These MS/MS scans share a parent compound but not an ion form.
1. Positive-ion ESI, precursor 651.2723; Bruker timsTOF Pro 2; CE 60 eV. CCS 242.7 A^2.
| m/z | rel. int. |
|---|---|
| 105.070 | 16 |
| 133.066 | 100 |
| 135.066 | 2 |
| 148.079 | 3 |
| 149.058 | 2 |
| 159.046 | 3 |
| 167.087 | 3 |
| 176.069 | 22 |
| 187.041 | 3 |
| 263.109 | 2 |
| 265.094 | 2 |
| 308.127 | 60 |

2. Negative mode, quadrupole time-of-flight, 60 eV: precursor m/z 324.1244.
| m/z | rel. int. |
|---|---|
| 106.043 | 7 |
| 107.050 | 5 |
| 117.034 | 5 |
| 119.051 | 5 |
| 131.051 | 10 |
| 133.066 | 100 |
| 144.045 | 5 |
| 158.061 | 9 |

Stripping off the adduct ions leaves 325.1325 from 651.2723 as [2M+H]+; 325.1317 from 324.1244 as [M-H]-.
Formula	C19H19NO4
Fragments	from the [M-H]- precursor, 158.061 C10H8NO-; 133.066 C9H9O-; 131.051 C9H7O-; 119.051 C8H7O-; 106.043 C7H6O-
Smiles	O=C(O)c1cccc(CCNC(=O)C2COc3ccccc3C2)c1
